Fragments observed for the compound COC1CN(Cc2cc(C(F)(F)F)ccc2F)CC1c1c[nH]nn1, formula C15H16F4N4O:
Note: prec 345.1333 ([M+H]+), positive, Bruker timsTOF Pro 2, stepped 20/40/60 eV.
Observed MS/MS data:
Product m/z    abundance      ion
80.050         16.9           C5H6N+
82.065         2.1            C5H8N+
107.061        6.0            C6H7N2+
108.069        21.5           C6H8N2+
112.076        6.4            C6H10NO+
127.036        23.7           C7H5F2+
135.067        3.1            C6H7N4+
136.074        2.0
137.020        2.2            C8H3F2+
157.027        2.2
177.033        100.0
285.102        4.7
313.108        9.9            C14H13F4N4+
345.134        83.2           C15H17F4N4O+
